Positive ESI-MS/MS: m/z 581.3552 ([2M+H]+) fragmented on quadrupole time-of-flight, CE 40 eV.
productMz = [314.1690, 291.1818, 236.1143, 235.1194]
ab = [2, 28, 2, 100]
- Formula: C15H22N4O2
- Determine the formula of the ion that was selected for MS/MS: C30H45N8O4+
- Assign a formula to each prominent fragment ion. 291.1818 C15H23N4O2+, 235.1194 C11H15N4O2+
- rdbe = 7
- Enter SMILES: CN(C(=O)c1cc(N2CCNC(=O)C2)ccn1)C(C)(C)C
